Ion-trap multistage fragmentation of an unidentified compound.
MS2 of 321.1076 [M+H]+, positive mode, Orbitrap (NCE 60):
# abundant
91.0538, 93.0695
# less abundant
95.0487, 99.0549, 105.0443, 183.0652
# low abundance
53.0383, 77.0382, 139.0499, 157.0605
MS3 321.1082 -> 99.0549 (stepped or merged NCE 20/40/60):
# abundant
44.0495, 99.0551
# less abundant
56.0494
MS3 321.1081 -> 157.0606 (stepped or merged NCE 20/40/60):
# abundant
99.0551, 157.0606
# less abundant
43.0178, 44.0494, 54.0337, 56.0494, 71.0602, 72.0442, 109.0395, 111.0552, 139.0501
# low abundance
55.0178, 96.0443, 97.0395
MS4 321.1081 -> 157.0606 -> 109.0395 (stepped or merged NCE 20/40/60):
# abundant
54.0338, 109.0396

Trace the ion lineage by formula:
C15H17N2O6+ -(C11H10O5)-> C4H7N2O+
C15H17N2O6+ -(C9H8O3)-> C6H9N2O3+ -(CH4O2)-> C5H5N2O+
Which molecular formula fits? C15H16N2O6. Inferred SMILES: Cc1cc(NC(=O)COC(=O)C2C3CC4OC(=O)C2C4C3)no1.
